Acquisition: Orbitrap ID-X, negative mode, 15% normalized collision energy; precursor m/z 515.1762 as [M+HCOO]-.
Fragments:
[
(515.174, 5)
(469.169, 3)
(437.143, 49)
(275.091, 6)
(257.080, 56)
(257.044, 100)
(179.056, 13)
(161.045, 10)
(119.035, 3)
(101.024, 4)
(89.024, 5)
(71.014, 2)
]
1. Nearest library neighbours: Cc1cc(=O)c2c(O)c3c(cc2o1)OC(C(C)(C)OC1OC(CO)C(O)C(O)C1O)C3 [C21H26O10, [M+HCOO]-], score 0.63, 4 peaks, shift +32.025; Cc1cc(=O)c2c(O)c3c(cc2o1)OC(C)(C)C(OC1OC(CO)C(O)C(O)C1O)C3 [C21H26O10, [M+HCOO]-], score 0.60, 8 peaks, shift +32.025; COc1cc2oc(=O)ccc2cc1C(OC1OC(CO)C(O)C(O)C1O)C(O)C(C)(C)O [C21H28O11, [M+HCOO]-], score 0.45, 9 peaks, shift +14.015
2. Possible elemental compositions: C35H22N2 (-0.6 ppm), C17H30F4O10 (+1.0 ppm), C11H32ClFN10O3S2 (+1.5 ppm), C22H30O11 (-1.7 ppm), C19H36ClN2O5PS (+1.9 ppm); 143 CHNOPSFCl formulas within 5 ppm
3. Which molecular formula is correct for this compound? C22H30O11
4. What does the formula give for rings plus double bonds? 8
5. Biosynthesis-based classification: Shikimates and Phenylpropanoids / Coumarins / Simple coumarins
6. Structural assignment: c1(CC(O)C(C)(C)OC2OC(CO)C(O)C(O)C2O)c(OC)cc2oc(=O)ccc2c1OC
7. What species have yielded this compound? Toddalia asiatica
